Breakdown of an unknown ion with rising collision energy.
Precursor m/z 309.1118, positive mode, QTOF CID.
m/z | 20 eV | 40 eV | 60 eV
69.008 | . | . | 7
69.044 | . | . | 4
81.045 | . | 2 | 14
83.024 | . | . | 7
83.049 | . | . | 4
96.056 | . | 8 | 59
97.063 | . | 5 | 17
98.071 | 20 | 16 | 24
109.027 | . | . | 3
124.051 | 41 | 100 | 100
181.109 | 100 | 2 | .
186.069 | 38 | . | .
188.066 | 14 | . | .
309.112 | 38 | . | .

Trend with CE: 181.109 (C8H13N4O+) dominant early, 124.051 (C5H6N3O+) dominant late.
Adduct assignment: [M+H]+
Key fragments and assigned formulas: 186.069 C9H13ClNO+; 181.109 C8H13N4O+; 124.051 C5H6N3O+; 98.071 C4H8N3+; 96.056 C4H6N3+; 81.045 C4H5N2+
Best-fit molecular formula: C14H17ClN4O2
2D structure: CC(CNC(=O)Nc1ccn(C)n1)Oc1ccc(Cl)cc1
